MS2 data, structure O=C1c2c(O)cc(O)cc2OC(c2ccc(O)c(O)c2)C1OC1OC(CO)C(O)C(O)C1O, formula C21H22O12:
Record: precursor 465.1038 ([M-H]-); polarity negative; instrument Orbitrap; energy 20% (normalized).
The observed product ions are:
125.024/6 "C6H5O3-", 151.004/100 "C7H3O4-", 285.039/54 "C15H9O6-", 303.049/6 "C15H11O7-", 339.070/5 "C15H15O9-", 465.102/19 "C21H21O12-"
